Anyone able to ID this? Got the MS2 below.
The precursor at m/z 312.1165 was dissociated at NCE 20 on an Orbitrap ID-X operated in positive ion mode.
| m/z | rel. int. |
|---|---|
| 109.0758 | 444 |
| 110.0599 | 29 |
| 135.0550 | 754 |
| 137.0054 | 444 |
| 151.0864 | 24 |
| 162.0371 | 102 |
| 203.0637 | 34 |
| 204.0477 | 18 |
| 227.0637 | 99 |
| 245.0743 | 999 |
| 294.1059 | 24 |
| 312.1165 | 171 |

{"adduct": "[M+H]+", "precursor_ion": "C17H18N3OS+", "fragments": "245.0743 C13H13N2OS+; 162.0371 C9H8NS+; 137.0054 C7H5OS+; 135.0550 C7H7N2O+; 109.0758 C6H9N2+", "formula": "C17H17N3OS", "name": "EiM08-39258", "smiles": "c1(C(CC(=O)NCc2ccccn2)n2cccc2)ccsc1"}
